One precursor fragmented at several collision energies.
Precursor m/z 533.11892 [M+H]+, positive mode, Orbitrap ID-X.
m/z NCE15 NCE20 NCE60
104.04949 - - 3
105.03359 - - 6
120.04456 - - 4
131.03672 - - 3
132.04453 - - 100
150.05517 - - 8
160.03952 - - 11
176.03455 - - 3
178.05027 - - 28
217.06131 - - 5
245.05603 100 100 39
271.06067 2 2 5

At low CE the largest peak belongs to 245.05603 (C12H9N2O4+); by high CE, 132.04453 (C8H6NO+) is largest.
Q: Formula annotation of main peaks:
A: 245.05603 C12H9N2O4+, 178.05027 C9H8NO3+, 160.03952 C9H6NO2+, 132.04453 C8H6NO+
Q: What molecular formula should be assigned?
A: C27H20N2O10
Q: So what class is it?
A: Benzenoids > Benzene and substituted derivatives > Diphenylethers
Q: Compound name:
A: Dethiosecoemestrin
Q: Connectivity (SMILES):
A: c1cc(C=O)cc(Oc2cc(C(=O)OC3C=COC=C4C=C5C(=O)N(C)C(=O)C(=O)N5C43)ccc2OC)c1O
Q: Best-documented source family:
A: Trichocomaceae
